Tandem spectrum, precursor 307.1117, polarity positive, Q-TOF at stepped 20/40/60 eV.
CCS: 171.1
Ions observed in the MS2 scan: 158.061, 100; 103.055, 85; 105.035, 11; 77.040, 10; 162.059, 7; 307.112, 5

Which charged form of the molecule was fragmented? [M+H]+
Give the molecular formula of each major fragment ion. 162.059 C6H12NO2S+; 158.061 C10H8NO+; 77.040 C6H5+
Neutral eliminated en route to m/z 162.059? C9H7NO
Neutral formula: C15H18N2O3S
In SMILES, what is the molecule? c1(-c2cnc(CN(C)C3CCS(=O)(=O)C3)o2)ccccc1
